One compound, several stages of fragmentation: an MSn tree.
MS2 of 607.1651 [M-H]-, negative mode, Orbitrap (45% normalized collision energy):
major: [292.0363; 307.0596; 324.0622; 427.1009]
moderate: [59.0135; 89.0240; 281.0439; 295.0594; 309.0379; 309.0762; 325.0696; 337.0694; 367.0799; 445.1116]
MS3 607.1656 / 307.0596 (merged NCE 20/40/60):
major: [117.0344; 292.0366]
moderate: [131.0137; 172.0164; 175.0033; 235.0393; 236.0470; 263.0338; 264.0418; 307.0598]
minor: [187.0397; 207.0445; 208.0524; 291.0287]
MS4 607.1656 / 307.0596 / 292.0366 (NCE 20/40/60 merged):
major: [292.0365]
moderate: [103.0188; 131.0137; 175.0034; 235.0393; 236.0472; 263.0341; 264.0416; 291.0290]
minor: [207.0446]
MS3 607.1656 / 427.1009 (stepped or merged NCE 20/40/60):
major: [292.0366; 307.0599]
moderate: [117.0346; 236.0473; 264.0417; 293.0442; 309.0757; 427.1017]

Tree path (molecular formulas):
C28H31O15-, minus C10H20O10 gives C18H11O5-, minus CH3 gives C17H8O5-
C28H31O15-, minus C6H12O6 gives C22H19O9-
1. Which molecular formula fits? C28H32O15
2. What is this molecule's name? Spinosin
3. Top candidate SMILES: COc1cc2oc(-c3ccc(O)cc3)cc(=O)c2c(O)c1C1OC(CO)C(O)C(O)C1OC1OC(CO)C(O)C(O)C1O
4. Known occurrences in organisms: Ziziphus jujuba, Ziziphus spina-christi
